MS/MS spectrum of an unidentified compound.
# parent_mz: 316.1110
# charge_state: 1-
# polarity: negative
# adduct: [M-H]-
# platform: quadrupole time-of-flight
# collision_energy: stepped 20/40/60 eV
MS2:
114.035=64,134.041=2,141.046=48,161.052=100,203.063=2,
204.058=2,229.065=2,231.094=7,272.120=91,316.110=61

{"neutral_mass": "317.1176", "fragments": "272.120 C15H15FN3O-, 161.052 C9H6FN2-, 141.046 C9H5N2-", "formula": "C16H16FN3O3", "groups": "carboxylic acid; amide; benzene ring; pyrazole; aryl fluoride", "smiles": "CC(NC(=O)c1ccc(-n2cccn2)c(F)c1)(C(=O)O)C1CC1"}
